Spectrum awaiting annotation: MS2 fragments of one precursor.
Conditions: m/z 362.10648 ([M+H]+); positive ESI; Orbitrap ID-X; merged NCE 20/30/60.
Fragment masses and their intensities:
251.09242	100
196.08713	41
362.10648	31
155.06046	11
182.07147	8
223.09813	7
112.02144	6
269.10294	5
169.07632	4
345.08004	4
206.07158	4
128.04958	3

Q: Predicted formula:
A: C19H15N5OS
Q: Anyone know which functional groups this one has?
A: lactam, aniline nitrogen, benzene ring, pyridine, thiophene, pyrazole
Q: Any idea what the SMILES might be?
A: Cc1nn(-c2ccccc2)c2nc3c(cc12)C(=O)NC(c1cccs1)N3
